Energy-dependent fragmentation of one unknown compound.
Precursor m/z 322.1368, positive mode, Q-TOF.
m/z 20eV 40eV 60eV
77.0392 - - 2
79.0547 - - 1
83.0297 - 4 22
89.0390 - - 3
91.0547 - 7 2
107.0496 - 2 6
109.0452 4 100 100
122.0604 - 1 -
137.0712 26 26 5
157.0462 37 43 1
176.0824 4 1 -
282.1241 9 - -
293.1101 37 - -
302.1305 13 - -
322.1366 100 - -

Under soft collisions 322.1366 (C16H18F2N3O2+) leads; under hard collisions 109.0452 (C7H6F+) leads.
Ionized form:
[M+H]+
Elemental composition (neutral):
C16H17F2N3O2
Output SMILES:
O=c1c2c(ncn1Cc1ccccc1OC(F)F)CCNCC2
Any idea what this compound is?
3-{[2-(difluoromethoxy)phenyl]methyl}-3H,4H,5H,6H,7H,8H,9H-pyrimido[4,5-d]azepin-4-one
